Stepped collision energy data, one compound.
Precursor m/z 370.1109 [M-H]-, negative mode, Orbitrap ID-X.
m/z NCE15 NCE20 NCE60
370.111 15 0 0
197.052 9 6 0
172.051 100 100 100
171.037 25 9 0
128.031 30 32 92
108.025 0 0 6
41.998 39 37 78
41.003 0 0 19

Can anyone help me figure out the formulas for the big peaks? 172.051 C9H6N3O-, 128.031 C6H4F2N-, 41.998 CNO-, 41.003 C2HO-
Top-ranked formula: C18H15F2N5O2
Structure, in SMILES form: O=C(NCCn1nc(-c2cccnc2)ccc1=O)Nc1ccc(F)cc1F
